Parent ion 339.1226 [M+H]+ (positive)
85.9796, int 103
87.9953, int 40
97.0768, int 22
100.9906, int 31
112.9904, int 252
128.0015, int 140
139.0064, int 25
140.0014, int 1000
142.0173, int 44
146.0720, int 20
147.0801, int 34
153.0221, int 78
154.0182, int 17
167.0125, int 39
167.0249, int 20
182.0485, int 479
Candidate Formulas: C15H19ClN4O3 (+2.2 ppm), C17H19FO6 (-3.7 ppm), C9H21ClF2N4O5 (-4.5 ppm); 77 CHNOPSFCl formulas within 10 ppm
Formula: C15H19ClN4O3
Fragments: 182.0485 C8H9ClN3+; 153.0221 C7H6ClN2+; 140.0014 C5H3ClN3+; 128.0015 C4H3ClN3+; 112.9904 C4H2ClN2+
Smiles: O=C(NC1(C(=O)O)CCCC1)c1nc(N2CCCC2)ncc1Cl
Instrument: Bruker timsTOF Pro 2
Collision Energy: 60 eV
Ccs: 180.1
